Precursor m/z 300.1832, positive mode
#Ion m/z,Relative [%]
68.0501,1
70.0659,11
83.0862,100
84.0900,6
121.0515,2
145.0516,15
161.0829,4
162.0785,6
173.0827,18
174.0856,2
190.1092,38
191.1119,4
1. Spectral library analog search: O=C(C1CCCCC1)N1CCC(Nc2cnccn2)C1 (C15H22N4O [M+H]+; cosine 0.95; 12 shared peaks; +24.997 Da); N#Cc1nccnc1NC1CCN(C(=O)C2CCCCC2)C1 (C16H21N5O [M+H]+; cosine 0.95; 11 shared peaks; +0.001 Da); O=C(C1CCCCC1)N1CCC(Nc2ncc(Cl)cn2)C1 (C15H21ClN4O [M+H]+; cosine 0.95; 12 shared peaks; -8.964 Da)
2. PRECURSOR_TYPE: [M+H]+
3. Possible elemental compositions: C13H22FN5O2 (+0.6 ppm), C15H26ClN3O (-1.7 ppm), C10H23F2N5O3 (-3.3 ppm), C16H21N5O (+4.4 ppm); 15 CHNOPSFCl formulas within 10 ppm
4. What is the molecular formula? C16H21N5O
5. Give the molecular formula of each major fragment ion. 190.1092 C9H12N5+; 173.0827 C9H9N4+; 83.0862 C6H11+
6. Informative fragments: 70.0659 = pyrrolinium (proline/pyrrolidine immonium)
7. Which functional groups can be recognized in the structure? amide, nitrile, pyrrolidine
8. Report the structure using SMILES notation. N#Cc1cnc(NC2CCN(C(=O)C3CCCCC3)C2)cn1
9. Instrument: Bruker timsTOF Pro 2
10. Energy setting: 40 eV
